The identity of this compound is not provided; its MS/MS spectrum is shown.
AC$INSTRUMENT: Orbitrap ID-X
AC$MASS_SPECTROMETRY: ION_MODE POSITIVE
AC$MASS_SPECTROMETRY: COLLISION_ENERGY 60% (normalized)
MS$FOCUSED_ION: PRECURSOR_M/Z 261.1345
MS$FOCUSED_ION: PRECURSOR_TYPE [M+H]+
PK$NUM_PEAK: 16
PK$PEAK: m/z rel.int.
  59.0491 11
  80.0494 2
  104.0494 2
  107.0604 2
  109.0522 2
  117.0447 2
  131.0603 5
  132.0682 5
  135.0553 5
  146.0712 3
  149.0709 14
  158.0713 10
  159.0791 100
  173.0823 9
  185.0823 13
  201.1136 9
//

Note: [M+H]+ assumed; M = 261.1345 - 1.0073 = 260.1272 Da.
Of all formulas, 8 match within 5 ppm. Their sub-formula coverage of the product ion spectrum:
C13H16N4O2 -0.4 ppm, 100%
C8H16F4N4O +4.6 ppm, 80%
C10H17FN4O3 -4.8 ppm, 9%
Most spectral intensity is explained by C13H16N4O2; it sits at -0.4 ppm with RDBE 8.
Annotated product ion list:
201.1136 C11H13N4+, loss of C2H4O2
185.0823 C10H9N4+, loss of C3H8O2
173.0823 C9H9N4+, loss of C4H8O2
159.0791 C9H9N3+, loss of C4H8NO2
158.0713 C9H8N3+, loss of C4H9NO2
149.0709 C8H9N2O+, loss of C5H8N2O
132.0682 C8H8N2+, loss of C5H9N2O2
131.0603 C8H7N2+, loss of C5H10N2O2
59.0491 C3H7O+, loss of C10H10N4O
Substructure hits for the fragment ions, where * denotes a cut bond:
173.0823 *NCc1ccnc(-n2ccnc2)c1
159.0791 *Cc1ccnc(-n2ccnc2)c1
158.0713 *Cc1ccnc(-n2ccnc2)c1
59.0491 *C(C)OC
Record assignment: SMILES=COC(C)C(=O)NCc1ccnc(-n2ccnc2)c1; formula=C13H16N4O2
